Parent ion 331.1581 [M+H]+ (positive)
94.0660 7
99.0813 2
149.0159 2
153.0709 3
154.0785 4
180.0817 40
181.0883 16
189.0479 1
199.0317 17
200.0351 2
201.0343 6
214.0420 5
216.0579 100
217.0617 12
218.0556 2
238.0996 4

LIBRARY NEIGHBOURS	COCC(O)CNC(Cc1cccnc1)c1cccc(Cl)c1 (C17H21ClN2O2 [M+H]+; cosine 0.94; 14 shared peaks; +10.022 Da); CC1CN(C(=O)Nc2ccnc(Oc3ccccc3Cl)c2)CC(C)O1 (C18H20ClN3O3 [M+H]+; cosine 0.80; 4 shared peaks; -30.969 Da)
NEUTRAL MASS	330.1499
CANDIDATE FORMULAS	C15H24FN2O3P (-0.1 ppm), C11H21F3N4O4 (-2.0 ppm), C19H23ClN2O (+2.8 ppm), C14H20F6N2 (-6.8 ppm); 48 CHNOPSFCl formulas within 10 ppm
FORMULA	C19H23ClN2O
FRAGMENTS	216.0579 C13H11ClN+; 199.0317 C13H8Cl+; 180.0817 C13H10N+
SMILES	Clc1cccc(C(Cc2cccnc2)NCC2CCOCC2)c1
INSTRUMENT	Bruker timsTOF Pro 2
COLLISION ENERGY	40 eV
CCS	177.7
